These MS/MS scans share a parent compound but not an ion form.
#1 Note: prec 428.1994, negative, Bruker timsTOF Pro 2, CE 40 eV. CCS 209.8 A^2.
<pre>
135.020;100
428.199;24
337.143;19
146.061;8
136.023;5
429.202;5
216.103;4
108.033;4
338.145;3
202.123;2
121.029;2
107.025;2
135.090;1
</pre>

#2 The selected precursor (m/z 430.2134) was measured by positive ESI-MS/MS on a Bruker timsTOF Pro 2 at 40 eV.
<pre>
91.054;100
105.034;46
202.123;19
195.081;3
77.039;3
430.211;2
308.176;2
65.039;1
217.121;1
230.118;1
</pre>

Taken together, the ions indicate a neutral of 429.2067 from 428.1994 as [M-H]-, 429.2061 from 430.2134 as [M+H]+.
Which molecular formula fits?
C26H27N3O3
Major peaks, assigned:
from the [M+H]+ precursor, 202.123 C13H16NO+; 105.034 C7H5O+; 91.054 C7H7+
Annotated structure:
C1CCC(C)(C(=O)Nc2ccc(=O)n(Cc3ccccc3)c2)CN1C(=O)c1ccccc1
